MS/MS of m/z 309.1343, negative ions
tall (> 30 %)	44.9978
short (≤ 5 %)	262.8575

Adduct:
[M+HCOO]-
Top-ranked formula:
C15H20O4
Write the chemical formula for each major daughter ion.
44.9978 CHO2-
What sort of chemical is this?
Prenol lipids / Diterpenoids
What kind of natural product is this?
Terpenoids; Sesquiterpenoids
Suggested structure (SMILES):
C=CC1(C)CC(O)C2C(=C)C(=O)OC2C1C(=C)CO
Record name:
Dehydromelitensin
The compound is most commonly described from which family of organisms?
Asteraceae
Which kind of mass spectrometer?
Orbitrap ID-X
Energy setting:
NCE 15
